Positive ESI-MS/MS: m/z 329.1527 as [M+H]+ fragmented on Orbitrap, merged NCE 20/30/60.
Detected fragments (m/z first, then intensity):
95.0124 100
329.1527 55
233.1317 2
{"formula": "C15H24N2O4S", "smiles": "CCCCS(=O)(=O)NCC1CCN(C(=O)c2ccoc2)CC1"}
